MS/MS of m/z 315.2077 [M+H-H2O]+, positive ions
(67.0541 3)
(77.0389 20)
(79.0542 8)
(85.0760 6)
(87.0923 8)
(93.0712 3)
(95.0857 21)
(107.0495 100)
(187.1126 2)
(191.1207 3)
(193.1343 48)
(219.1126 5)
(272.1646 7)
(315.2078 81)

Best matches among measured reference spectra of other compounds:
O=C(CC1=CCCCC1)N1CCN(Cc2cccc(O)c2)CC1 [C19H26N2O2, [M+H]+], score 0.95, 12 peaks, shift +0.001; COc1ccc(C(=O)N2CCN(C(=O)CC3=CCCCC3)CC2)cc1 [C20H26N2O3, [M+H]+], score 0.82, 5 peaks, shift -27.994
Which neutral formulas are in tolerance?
C12H28N8OS (+0.9 ppm), C19H28N2O3 (+3.0 ppm), C16H29F5O (-8.6 ppm), C16H30ClFN4 (-10.0 ppm); 19 CHNOPSFCl formulas within 10 ppm
Which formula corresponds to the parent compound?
C19H28N2O3
SMILES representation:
C1CN(C(=O)CC2(O)CCCCC2)CCN1Cc1cccc(O)c1
Compound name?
2-(1-hydroxycyclohexyl)-1-{4-[(3-hydroxyphenyl)methyl]piperazin-1-yl}ethan-1-one
Instrument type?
Bruker timsTOF Pro 2
Collision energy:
20/40/60 eV combined
Collision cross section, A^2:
183.4
